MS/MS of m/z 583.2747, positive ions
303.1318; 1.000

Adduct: [2M+Na]+
Formula: C14H20N2O4
Fragments: 303.1318 C14H20N2NaO4+
Rdbe: 6
Instrument: Bruker timsTOF Pro 2
Collision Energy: stepped 20/40/60 eV
Ccs: 251.4
